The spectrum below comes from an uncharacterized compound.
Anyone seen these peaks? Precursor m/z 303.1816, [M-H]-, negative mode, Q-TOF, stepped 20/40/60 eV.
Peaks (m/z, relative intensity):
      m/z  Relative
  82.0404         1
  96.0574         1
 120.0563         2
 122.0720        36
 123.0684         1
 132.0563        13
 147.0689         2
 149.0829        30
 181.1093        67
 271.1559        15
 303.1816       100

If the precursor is [M-H]-, then M = 303.1816 + 1.0073 = 304.1889 Da.
15 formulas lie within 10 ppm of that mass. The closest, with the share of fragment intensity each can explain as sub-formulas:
C9H21FN10O +1.6 ppm, 93%
C16H24N4O2 -3.5 ppm, 100%
C14H29N2O3P -8.9 ppm, 93%
Scoring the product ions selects C16H24N4O2 (mass error -3.5 ppm, RDBE 7).
Taking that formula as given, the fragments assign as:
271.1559 C15H19N4O-, loss of methanol (CH4O)
181.1093 C8H13N4O-, loss of C8H10O
149.0829 C7H9N4-, loss of C9H14O2
132.0563 C7H6N3-, loss of C9H17NO2
122.0720 C6H8N3-, loss of C10H15NO2
Fragments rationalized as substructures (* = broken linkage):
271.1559 *C1CC(c2nc(C)n[nH]2)N(C(=O)C(C)=C2CCCC2)C1
181.1093 *N1CC(OC)CC1c1nc(C)n[nH]1
149.0829 *C1CC(c2nc(C)n[nH]2)N(*)C1
Pretty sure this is n1[nH]c(C2CC(OC)CN2C(=O)C(C)=C2CCCC2)nc1C - formula checks out as C16H24N4O2.
